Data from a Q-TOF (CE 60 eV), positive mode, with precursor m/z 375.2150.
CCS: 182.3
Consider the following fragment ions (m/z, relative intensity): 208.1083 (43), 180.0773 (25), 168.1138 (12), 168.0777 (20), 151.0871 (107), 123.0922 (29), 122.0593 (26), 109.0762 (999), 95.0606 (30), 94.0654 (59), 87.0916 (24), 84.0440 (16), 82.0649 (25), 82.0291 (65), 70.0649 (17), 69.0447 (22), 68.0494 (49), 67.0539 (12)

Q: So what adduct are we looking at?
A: [M+H]+
Q: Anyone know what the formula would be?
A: C18H26N6O3
Q: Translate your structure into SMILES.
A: Cc1nn(C)cc1CCC(=O)NC1CCN(c2cc(=O)n(C)c(=O)n2C)C1
